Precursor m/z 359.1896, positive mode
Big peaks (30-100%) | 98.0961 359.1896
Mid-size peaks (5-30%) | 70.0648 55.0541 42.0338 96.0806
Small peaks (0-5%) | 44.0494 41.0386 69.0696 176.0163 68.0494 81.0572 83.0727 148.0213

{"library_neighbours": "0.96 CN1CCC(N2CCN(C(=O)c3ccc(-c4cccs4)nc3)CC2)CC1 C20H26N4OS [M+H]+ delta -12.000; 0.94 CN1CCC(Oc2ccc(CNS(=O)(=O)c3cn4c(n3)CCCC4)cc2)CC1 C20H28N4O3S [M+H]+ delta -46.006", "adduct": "[M+H]+", "formula": "C19H26N4OS", "fragments": "98.0961 C6H12N+; 70.0648 C4H8N+; 55.0541 C4H7+", "diagnostic_ions": "70.0648 = pyrrolinium (proline/pyrrolidine immonium)", "smiles": "Cc1nc2ccc(C(=O)NC3CCN(C4CCN(C)CC4)C3)cc2s1", "instrument": "Orbitrap ID-X, MSn scans merged into one pseudo-MS2", "collision_energy": "stepped or merged NCE 20/40/45/60"}
